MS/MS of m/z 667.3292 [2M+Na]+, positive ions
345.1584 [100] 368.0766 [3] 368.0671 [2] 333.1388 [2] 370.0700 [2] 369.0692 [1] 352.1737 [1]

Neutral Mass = 322.1693
Formula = C17H23FN2O3
Instrument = Bruker timsTOF Pro 2
Collision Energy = stepped 20/40/60 eV
Ccs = 253.5
